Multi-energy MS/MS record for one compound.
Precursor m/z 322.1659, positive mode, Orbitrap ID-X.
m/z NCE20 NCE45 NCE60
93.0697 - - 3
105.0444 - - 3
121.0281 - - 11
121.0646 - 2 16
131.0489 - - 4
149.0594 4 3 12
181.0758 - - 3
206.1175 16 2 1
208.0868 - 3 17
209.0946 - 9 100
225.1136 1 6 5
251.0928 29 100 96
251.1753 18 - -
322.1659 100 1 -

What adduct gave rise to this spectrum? [M+H]+. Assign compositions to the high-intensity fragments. 251.0928 C14H11N4O+, 149.0594 C7H7N3O+. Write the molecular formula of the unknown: C18H19N5O. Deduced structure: O=C(NCc1ccc(-n2cnc3ccccc32)nc1)NC1CCC1.
